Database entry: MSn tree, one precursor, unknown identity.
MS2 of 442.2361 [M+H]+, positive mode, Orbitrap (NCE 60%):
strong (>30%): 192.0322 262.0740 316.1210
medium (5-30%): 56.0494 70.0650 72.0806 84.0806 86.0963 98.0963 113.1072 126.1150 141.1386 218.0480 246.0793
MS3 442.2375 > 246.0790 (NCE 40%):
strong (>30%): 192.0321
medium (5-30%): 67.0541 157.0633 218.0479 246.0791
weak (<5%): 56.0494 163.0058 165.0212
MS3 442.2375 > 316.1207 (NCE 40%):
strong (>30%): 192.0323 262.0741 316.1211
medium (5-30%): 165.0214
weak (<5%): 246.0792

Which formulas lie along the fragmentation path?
C24H33ClN5O+ -(C11H20N2O)-> C13H13ClN3+
C24H33ClN5O+ -(C7H14N2)-> C17H19ClN3O+
Neutral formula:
C24H32ClN5O
SMILES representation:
C(C#CCOC1CCN(c2ncnc3ccc(Cl)cc23)CC1)N1CCN(C(C)C)CC1
What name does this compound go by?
6-chloro-4-[4-({4-[4-(propan-2-yl)piperazin-1-yl]but-2-yn-1-yl}oxy)piperidin-1-yl]quinazoline
